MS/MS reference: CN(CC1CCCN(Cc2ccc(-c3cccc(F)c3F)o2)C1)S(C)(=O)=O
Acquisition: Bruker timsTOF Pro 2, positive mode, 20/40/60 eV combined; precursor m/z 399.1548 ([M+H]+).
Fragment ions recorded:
- +++ (over 30%): 193.0466
- ++ (5 to 30%): 145.0451, 164.0437
- + (up to 5%): 141.0151, 399.1553, 165.0511, 115.0546
CCS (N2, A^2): 189.8
